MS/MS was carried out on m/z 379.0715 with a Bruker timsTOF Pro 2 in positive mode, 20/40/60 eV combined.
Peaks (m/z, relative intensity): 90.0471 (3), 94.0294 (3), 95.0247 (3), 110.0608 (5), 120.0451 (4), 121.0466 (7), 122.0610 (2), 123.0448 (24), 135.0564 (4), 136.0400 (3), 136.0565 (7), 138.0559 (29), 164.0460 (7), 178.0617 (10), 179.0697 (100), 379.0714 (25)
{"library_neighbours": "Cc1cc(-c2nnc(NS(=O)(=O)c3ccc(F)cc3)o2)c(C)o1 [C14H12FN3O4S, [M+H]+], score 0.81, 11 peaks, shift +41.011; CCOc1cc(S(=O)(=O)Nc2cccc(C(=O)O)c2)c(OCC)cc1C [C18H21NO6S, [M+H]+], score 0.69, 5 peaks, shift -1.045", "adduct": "[M+H]+", "neutral_mass": "378.0634", "formula": "C15H14N4O6S", "fragments": "178.0617 C8H8N3O2+; 164.0460 C7H6N3O2+; 138.0559 C7H8NO2+; 135.0564 C7H7N2O+; 110.0608 C6H8NO+", "smiles": "Cc1cc(-c2nnc(NS(=O)(=O)c3ccc([N+](=O)[O-])cc3C)o2)c(C)o1"}
